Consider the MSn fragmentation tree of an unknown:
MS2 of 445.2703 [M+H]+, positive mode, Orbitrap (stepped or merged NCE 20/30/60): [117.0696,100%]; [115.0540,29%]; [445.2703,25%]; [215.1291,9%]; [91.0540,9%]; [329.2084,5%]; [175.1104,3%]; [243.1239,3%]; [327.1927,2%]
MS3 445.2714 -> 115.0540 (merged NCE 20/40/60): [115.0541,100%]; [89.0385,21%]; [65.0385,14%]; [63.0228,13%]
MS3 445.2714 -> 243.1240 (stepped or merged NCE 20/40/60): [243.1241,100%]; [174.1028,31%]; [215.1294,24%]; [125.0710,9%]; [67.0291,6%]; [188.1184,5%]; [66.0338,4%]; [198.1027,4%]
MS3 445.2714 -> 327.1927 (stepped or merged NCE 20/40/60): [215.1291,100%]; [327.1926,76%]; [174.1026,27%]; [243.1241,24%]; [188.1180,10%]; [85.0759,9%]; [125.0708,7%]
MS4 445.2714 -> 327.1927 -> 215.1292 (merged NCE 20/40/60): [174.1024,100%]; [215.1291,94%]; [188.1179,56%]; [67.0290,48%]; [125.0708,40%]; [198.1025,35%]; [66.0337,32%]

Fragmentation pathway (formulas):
C26H33N6O+ -(C17H26N6O)-> C9H7+
C26H33N6O+ -(C13H18N2)-> C13H15N4O+
C26H33N6O+ -(C9H10)-> C17H23N6O+ -(C5H8N2O)-> C12H15N4+
Q: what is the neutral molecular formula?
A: C26H32N6O
Q: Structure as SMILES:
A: Cc1cc(C)nc(-n2nc(C)c(CC(=O)N3CCN(CC=Cc4ccccc4)CC3)c2C)n1
